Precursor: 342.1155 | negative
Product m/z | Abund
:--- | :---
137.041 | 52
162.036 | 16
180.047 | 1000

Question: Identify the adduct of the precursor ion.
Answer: [M-H]-
Question: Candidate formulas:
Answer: C16H19F2NO5 (-1.0 ppm), C19H18FNO4 (+2.3 ppm), C13H23ClFNO6 (+8.7 ppm), C8H19F5N5O2P (+9.1 ppm); 65 CHNOPSFCl formulas within 10 ppm
Question: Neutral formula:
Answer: C19H18FNO4
Question: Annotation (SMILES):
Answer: c1(F)ccc2c(c1)CC(C(=O)NCC(C)(C(=O)O)c1ccccc1)O2
Question: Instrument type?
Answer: Bruker timsTOF Pro 2
Question: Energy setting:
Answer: 20 eV
Question: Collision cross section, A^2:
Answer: 181.7
